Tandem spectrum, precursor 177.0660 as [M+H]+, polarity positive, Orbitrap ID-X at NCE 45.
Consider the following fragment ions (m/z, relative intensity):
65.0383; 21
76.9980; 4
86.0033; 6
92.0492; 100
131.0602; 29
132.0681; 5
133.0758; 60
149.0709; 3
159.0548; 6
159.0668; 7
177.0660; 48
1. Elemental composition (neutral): C9H8N2O2
2. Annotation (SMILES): Cc1nc2ccc(C(=O)O)cc2[nH]1
